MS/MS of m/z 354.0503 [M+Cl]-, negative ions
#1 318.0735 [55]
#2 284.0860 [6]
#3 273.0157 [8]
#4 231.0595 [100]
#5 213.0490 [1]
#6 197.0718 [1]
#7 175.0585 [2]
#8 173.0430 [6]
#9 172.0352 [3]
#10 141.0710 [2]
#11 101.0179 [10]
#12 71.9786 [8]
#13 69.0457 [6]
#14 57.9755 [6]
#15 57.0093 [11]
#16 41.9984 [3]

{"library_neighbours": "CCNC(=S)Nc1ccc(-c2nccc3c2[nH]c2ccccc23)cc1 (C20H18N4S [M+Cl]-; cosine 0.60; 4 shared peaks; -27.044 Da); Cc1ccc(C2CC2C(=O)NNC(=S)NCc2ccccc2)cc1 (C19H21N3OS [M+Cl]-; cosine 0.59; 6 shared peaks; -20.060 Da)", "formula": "C15H17N3OS2", "smiles": "CCNC(=S)NNC(=O)c1csc(C)c1-c1ccccc1", "name": "N-ethyl-2-[(5-methyl-4-phenyl-3-thienyl)carbonyl]hydrazinecarbothioamide", "instrument": "Orbitrap ID-X, MSn scans merged into one pseudo-MS2", "collision_energy": "merged NCE 15/20/40/60"}
